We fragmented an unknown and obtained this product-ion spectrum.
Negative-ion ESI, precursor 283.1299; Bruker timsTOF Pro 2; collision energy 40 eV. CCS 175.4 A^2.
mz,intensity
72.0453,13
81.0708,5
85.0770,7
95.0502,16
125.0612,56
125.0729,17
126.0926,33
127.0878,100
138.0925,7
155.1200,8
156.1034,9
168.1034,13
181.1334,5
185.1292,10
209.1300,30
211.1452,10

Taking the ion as [M-H]-, the neutral mass is 283.1299 + 1.0073 = 284.1372 Da.
Accurate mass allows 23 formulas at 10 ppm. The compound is C13H20N2O5 (-0.2 ppm, 5 rings plus double bonds).
Reading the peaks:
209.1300 C11H17N2O2-, loss of C2H2O3
185.1292 C9H17N2O2-, loss of C4H2O3
168.1034 C9H14NO2-, loss of C4H5NO3
127.0878 C6H11N2O-, loss of C7H8O4
126.0926 C7H12NO-, loss of C6H7NO4
125.0729 C6H9N2O-, loss of C7H10O4
125.0612 C7H9O2-, loss of C6H10N2O3
95.0502 C6H7O-, loss of C7H12N2O4
72.0453 C3H6NO-, loss of C10H13NO4
The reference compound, O=C(O)C(=O)N1CCN(C(=O)CCC2CCCO2)CC1, has the formula C13H20N2O5.
A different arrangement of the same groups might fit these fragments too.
